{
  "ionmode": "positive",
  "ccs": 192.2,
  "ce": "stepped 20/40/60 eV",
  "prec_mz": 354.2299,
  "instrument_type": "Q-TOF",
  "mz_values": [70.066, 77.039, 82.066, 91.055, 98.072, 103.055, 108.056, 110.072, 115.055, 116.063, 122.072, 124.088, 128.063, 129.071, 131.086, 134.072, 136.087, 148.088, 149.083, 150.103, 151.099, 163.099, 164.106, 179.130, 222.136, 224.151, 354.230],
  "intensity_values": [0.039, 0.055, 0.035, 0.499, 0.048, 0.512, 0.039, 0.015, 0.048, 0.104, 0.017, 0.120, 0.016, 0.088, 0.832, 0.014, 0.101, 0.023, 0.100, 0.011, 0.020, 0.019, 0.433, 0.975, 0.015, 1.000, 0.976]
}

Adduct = [M+H]+
Formula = C20H27N5O
Smiles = Cc1cc(N2CCN(CC(=O)NC3(c4ccccc4)CCC3)CC2)n[nH]1
